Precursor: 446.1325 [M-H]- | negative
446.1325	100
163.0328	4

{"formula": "C20H25N5O3S2", "fragments": "163.0328 C8H7N2S-", "smiles": "Cc1ccc2nc(NC(=O)C3CCN(S(=O)(=O)c4cn(C(C)C)cn4)CC3)sc2c1", "name": "N-(6-METHYL-1,3-BENZOTHIAZOL-2-YL)-1-{[1-(PROPAN-2-YL)-1H-IMIDAZOL-4-YL]SULFONYL}PIPERIDINE-4-CARBOXAMIDE", "instrument": "Orbitrap ID-X", "collision_energy": "20% (normalized)"}
